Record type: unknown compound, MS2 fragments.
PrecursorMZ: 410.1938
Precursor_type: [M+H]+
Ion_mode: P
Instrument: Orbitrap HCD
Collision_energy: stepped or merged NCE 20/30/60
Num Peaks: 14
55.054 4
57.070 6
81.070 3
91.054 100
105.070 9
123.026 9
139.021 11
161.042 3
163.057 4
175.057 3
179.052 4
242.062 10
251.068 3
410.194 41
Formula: C20H31N3O2S2
Smiles: CCCCCCCCCCCCc1ccc(S(=O)(=O)Nc2nncs2)cc1
